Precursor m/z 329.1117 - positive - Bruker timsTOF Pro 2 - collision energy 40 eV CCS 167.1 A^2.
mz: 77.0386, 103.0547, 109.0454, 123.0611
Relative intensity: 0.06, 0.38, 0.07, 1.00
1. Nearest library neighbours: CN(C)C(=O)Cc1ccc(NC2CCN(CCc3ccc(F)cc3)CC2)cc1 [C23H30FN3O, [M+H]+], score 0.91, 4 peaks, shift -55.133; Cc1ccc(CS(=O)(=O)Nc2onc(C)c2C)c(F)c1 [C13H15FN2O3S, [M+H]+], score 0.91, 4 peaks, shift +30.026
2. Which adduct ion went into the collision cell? [M+H]+
3. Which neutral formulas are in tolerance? C15H15F3N2O3 (+2.9 ppm), C13H12N8O3 (+3.6 ppm), C13H12F4N6 (-4.7 ppm), C11H19F6O2P (+5.3 ppm); 71 CHNOPSFCl formulas within 10 ppm
4. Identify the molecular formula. C15H15F3N2O3
5. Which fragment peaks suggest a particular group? 77.0386 = phenyl
6. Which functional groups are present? amide, benzene ring, aryl fluoride
7. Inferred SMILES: Cc1onc(OC(F)F)c1NC(=O)CC(C)c1ccccc1F
